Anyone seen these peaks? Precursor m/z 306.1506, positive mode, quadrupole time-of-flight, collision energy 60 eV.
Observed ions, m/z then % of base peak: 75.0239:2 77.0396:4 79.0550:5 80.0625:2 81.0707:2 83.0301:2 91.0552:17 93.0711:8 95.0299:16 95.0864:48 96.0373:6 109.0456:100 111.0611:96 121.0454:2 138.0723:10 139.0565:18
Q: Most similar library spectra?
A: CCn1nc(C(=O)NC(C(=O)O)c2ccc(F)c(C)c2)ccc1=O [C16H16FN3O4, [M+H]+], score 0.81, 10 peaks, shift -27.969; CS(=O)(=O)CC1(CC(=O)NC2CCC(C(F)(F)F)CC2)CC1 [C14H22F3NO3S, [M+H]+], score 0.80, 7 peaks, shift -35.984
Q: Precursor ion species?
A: [M+H]+
Q: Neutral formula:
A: C17H20FNO3
Q: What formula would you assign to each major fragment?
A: 139.0565 C8H8FO+, 111.0611 C7H8F+, 109.0456 C7H6F+, 95.0864 C7H11+, 95.0299 C6H4F+
Q: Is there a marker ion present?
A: 109.0456 = fluorobenzyl
Q: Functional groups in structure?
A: carboxylic acid; amide; benzene ring; aryl fluoride
Q: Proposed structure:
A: Cc1cc(C(NC(=O)CC2=CCCCC2)C(=O)O)ccc1F
